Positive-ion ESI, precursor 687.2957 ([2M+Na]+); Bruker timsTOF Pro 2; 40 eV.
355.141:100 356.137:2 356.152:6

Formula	C21H20N2O2
